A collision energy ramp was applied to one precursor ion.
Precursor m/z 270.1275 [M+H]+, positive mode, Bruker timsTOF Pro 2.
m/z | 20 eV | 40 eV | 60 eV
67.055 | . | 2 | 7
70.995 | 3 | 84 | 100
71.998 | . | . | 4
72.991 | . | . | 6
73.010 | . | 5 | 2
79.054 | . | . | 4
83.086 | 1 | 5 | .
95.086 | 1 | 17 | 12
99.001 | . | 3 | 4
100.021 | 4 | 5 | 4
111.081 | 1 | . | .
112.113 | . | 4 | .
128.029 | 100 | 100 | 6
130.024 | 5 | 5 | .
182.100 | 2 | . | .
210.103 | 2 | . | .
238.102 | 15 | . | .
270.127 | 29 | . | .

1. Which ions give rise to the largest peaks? 238.102 C11H16N3OS+; 128.029 C4H6N3S+; 95.086 C7H11+
2. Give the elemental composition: C12H19N3O2S
3. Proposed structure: COC(=O)C1(CNCc2csnn2)CCCCC1
